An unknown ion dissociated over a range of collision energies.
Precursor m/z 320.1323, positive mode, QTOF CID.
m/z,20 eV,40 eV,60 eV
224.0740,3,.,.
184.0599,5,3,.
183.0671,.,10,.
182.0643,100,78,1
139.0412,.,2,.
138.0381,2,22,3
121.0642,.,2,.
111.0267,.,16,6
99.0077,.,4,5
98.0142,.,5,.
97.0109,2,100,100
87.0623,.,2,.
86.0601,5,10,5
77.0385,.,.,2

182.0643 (C9H12NOS+) is most intense at low collision energy but is overtaken by 97.0109 (C5H5S+) at high collision energy.
adduct	[M+H]+
fragments	182.0643 C9H12NOS+, 138.0381 C7H8NS+, 111.0267 C6H7S+, 97.0109 C5H5S+
formula	C17H21NO3S
smiles	c1cc(CCC(=O)N2CCOCC2c2ccc(CC)o2)cs1
